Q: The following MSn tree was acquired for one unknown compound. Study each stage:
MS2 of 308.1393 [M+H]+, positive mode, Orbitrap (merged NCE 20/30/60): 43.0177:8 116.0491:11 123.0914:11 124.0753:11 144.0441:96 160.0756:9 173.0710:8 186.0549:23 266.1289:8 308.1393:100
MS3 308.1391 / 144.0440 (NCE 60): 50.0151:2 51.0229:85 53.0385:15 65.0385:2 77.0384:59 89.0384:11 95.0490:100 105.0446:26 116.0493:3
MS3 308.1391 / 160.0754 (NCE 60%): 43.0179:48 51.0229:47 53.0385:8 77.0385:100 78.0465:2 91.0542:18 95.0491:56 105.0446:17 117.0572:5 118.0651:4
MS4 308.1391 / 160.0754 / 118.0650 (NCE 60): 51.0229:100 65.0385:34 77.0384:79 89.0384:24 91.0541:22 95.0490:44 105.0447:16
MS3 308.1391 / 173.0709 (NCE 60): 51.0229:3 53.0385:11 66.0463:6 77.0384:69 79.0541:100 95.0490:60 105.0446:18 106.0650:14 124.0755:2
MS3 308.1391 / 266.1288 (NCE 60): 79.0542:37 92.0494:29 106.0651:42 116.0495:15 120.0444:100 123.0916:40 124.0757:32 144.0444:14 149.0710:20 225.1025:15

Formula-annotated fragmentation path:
C18H18N3O2+, minus C9H12N2O gives C9H6NO+
C18H18N3O2+, minus C8H8N2O gives C10H10NO+, minus C2H2O gives C8H8N+
C18H18N3O2+, minus C8H9NO gives C10H9N2O+
C18H18N3O2+, minus C2H2O gives C16H16N3O+
{"formula": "C18H17N3O2", "name": "N-(4,6-dimethylpyridin-2-yl)-5-methyl-3-phenyl-1,2-oxazole-4-carboxamide", "smiles": "c1(C)cc(C)nc(NC(=O)c2c(-c3ccccc3)noc2C)c1"}
